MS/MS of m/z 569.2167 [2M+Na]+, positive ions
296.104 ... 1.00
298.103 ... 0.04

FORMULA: C11H19N3O3S
INSTRUMENT: Bruker timsTOF Pro 2
COLLISION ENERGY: 20 eV
CCS: 223.1
